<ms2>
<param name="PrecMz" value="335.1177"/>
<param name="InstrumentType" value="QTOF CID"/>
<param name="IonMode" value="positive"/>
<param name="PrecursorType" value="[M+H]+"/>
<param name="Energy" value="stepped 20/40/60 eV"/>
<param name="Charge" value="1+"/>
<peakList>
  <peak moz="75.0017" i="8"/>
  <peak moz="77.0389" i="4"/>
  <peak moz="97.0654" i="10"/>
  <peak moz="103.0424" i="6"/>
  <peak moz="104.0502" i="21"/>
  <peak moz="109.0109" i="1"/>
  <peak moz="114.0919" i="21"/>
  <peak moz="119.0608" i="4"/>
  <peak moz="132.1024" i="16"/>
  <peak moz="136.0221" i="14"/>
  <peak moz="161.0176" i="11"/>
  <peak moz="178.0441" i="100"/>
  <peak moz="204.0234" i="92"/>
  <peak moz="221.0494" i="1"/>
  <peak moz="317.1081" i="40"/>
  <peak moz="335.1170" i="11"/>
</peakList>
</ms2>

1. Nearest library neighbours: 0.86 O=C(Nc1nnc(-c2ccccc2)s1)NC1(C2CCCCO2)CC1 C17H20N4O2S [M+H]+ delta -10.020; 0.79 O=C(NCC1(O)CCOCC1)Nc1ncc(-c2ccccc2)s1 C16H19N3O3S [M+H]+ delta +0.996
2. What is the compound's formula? C15H18N4O3S
3. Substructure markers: 77.0389 = phenyl
4. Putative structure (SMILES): C1COCCC1(O)CNC(=O)Nc1nnc(-c2ccccc2)s1
5. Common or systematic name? 1-[(4-hydroxyoxan-4-yl)methyl]-3-(5-phenyl-1,3,4-thiadiazol-2-yl)urea
